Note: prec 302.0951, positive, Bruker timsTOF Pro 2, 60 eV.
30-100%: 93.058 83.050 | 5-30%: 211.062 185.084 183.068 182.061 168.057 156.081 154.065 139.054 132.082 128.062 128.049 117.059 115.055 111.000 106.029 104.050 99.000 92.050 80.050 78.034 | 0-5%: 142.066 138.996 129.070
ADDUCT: [M+H]+
FORMULA: C17H16ClNO2
SMILES: CC1CC1C(=O)Nc1ccccc1Oc1ccccc1Cl
